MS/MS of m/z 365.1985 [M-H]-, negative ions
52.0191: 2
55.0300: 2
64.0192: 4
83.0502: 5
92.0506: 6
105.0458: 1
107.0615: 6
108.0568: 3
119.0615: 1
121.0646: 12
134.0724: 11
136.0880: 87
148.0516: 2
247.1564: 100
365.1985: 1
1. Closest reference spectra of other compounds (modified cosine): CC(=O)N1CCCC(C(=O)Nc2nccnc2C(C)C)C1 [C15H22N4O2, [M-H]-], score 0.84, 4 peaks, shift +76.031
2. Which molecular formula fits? C21H26N4O2
3. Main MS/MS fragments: 247.1564 C13H19N4O-, 136.0880 C7H10N3-, 134.0724 C7H8N3-, 121.0646 C6H7N3-, 107.0615 C6H7N2-
4. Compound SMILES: Cn1nc2c(c1NC(=O)C1CCCN(C(=O)Cc3ccccc3)C1)CCC2
5. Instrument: Orbitrap ID-X, MSn scans merged into one pseudo-MS2
6. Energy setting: merged NCE 20/30/40/60
